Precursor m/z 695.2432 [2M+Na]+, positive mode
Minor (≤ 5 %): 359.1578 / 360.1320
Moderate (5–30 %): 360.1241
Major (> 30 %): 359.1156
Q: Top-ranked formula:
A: C15H20N4O3S
Q: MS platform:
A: Bruker timsTOF Pro 2
Q: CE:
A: 20 eV
Q: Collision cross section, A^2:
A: 244.2
